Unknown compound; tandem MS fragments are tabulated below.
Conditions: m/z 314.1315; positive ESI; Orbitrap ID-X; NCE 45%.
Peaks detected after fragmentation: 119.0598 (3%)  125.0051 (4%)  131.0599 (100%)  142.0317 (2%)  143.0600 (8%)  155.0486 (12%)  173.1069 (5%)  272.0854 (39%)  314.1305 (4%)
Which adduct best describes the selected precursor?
[M+H]+
What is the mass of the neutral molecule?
313.1249
Report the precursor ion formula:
C17H20N3OS+
Which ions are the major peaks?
272.0854 C14H14N3OS+, 143.0600 C9H7N2+, 131.0599 C8H7N2+
m/z 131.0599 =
C8H7N2+
Losses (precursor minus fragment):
C3H6 (propene) to 272.0854
From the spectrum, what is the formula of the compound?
C17H19N3OS
Equivalents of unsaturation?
10
Predicted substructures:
amide, benzene ring, thiophene, imidazole
Translate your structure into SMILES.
Cc1ccc(C(=O)NCc2ccc3c(c2)ncn3C(C)C)s1
Best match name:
5-METHYL-N-{[1-(PROPAN-2-YL)-1H-1,3-BENZODIAZOL-5-YL]METHYL}THIOPHENE-2-CARBOXAMIDE
